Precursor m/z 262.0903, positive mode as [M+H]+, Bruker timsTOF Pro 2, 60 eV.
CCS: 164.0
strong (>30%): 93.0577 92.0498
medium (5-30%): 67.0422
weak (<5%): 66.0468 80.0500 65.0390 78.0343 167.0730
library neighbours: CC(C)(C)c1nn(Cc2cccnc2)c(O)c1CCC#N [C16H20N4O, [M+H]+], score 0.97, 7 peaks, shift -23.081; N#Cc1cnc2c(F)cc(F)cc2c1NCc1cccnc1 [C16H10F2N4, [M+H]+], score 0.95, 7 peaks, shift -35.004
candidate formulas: C6H17ClFN5OS (+1.5 ppm), C14H15NO2S (+2.6 ppm), C9H10F3N5O (-2.8 ppm); 20 CHNOPSFCl formulas within 10 ppm
formula: C14H15NO2S
fragments: 93.0577 C6H7N+, 92.0498 C6H6N+
groups: sulfone, benzene ring, pyridine
smiles: Cc1ccc(C)c(S(=O)(=O)Cc2ccncc2)c1
name: 4-[(2,5-dimethylbenzenesulfonyl)methyl]pyridine
